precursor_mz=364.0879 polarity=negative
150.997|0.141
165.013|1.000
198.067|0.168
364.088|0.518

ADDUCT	[M-H]-
NEUTRAL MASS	365.0946
FORMULA	C18H15N5O2S
SMILES	O=C(Cn1cnc2sccc2c1=O)NCc1cnn(-c2ccccc2)c1
NAME	2-{4-oxo-3H,4H-thieno[2,3-d]pyrimidin-3-yl}-N-[(1-phenyl-1H-pyrazol-4-yl)methyl]acetamide
INSTRUMENT	Bruker timsTOF Pro 2
COLLISION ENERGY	20 eV
CCS	187.3
